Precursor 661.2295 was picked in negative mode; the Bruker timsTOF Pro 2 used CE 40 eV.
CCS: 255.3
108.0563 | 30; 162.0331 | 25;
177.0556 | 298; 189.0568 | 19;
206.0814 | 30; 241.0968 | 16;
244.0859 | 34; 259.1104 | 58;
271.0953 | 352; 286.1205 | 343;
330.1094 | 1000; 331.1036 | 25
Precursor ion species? [2M-H]-. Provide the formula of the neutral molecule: C16H17N3O5. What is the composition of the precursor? C32H33N6O10-. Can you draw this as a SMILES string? c1cc2c(cc1OC)CC(C(=O)Nc1cnn(CC(=O)O)c1)CO2.
